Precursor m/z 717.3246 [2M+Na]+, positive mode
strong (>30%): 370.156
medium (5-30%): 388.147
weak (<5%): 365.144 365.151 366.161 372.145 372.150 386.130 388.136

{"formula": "C18H25N3O2S", "precursor_ion": "C36H50N6NaO4S2+", "fragments": "370.156 C18H25N3NaO2S+", "instrument": "Bruker timsTOF Pro 2", "collision_energy": "40 eV", "ccs": "269.1"}
